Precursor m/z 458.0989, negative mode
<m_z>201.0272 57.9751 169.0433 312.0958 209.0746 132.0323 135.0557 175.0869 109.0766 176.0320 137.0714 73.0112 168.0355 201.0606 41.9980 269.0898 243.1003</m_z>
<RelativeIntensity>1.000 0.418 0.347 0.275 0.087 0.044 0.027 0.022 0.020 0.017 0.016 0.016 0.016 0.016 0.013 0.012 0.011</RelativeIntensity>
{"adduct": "[M+HCOO]-", "candidate_formulas": "C20H19ClF3NO3 (+0.3 ppm), C14H17FN7O5P (-1.4 ppm), C18H18F3N3O3S (-3.4 ppm), C19H22F2NO3PS (-4.6 ppm); 104 CHNOPSFCl formulas within 5 ppm", "formula": "C18H18F3N3O3S", "rdbe": "10", "groups": "amide, thioether, benzene ring, pyrimidine, trifluoromethyl", "smiles": "CC(C)c1cc(=O)n2c(n1)SCC2CC(=O)Nc1ccc(OC(F)(F)F)cc1", "instrument": "Orbitrap ID-X", "collision_energy": "NCE 60"}
